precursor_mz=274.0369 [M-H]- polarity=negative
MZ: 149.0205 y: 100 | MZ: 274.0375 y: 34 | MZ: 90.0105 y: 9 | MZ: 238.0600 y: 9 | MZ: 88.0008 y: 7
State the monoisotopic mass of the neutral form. 275.0437
Formulas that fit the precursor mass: C11H9ClF3N3 (+1.7 ppm), C8H11Cl2N7 (-4.1 ppm), C9H5F4N5O (+4.2 ppm); 37 CHNOPSFCl formulas within 10 ppm
Which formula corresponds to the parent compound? C11H9ClF3N3
What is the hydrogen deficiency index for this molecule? 7
What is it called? N-[(2-chlorophenyl)methyl]-4-(trifluoromethyl)-1H-imidazol-2-amine
Structure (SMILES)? c1(CNc2nc(C(F)(F)F)c[nH]2)ccccc1Cl
MS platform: Bruker timsTOF Pro 2
Energy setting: 20/40/60 eV combined
